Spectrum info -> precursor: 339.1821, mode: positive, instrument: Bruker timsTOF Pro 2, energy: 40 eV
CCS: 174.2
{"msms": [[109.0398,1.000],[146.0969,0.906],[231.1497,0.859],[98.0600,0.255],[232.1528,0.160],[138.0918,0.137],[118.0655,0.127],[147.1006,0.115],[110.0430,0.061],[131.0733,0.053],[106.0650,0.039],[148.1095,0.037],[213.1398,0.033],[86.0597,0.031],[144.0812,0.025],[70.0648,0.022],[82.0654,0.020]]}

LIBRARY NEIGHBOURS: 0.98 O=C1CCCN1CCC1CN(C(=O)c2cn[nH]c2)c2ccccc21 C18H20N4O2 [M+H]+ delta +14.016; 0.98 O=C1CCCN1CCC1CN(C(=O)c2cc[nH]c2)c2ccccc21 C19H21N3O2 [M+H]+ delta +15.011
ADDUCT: [M+H]+
NEUTRAL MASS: 338.1743
CANDIDATE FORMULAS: C12H22N10S (-0.4 ppm), C10H24FN8O2P (+1.3 ppm), C19H22N4O2 (+1.6 ppm), C17H27N2O3P (-3.3 ppm), C13H27ClN4O4 (+8.1 ppm); 38 CHNOPSFCl formulas within 10 ppm
FORMULA: C19H22N4O2
RDBE: 11
SMILES: Cc1[nH]ncc1C(=O)N1CC(CCN2CCCC2=O)c2ccccc21
